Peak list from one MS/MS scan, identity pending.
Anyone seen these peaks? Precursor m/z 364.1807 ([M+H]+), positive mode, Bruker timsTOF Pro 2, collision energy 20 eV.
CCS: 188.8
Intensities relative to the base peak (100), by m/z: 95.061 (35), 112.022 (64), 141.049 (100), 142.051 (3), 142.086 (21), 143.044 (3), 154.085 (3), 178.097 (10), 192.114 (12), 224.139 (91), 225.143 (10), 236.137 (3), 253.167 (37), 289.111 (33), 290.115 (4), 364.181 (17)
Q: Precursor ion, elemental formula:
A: C17H26N5O2S+
Q: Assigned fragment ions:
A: 253.167 C12H21N4O2+; 224.139 C11H18N3O2+; 141.049 C6H9N2S+; 112.022 C5H6NS+; 95.061 C5H7N2+
Q: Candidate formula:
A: C17H25N5O2S
Q: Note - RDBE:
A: 8
Q: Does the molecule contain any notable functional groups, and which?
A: lactam, methoxy, secondary amine, pyrazole, thiazole
Q: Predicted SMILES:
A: COCCN1C(=O)CC(CNCc2cnc(C)s2)C1c1cnn(C)c1
